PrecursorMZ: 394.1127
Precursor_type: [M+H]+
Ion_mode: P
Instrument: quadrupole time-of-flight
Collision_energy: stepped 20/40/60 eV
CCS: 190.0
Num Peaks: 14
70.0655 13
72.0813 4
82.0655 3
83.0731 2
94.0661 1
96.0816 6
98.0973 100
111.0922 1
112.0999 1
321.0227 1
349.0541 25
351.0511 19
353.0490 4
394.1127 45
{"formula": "C16H25Cl2N3O2S", "smiles": "CN(C)CCN(C1CCN(C)CC1)S(=O)(=O)c1ccc(Cl)c(Cl)c1", "name": "3,4-dichloro-N-[2-(dimethylamino)ethyl]-N-(1-methylpiperidin-4-yl)benzene-1-sulfonamide"}
